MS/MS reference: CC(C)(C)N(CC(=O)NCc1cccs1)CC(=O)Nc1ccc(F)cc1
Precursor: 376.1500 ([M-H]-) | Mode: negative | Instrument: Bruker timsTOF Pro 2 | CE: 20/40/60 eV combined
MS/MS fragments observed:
90.0354 3 C6H4N-
110.0413 100 C6H5FN-
111.0203 6
207.0236 5 C9H7N2O2S-
208.0316 18
265.1017 34 C13H17N2O2S-
376.1503 13 C19H23FN3O2S-
